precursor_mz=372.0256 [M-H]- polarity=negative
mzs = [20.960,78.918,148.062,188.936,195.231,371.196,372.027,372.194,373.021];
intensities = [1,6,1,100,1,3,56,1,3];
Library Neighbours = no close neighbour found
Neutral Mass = 373.0325
Formula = C15H17BrFNO4
Fragments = 188.936 C6H3BrFO-, 78.918 Br-
Smiles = CC(Oc1ccc(F)cc1Br)C(=O)N1CCCC(C(=O)O)C1
Name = 1-[2-(2-bromo-4-fluorophenoxy)propanoyl]piperidine-3-carboxylic acid
Instrument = Bruker timsTOF Pro 2
Collision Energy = 20 eV
Ccs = 184.8
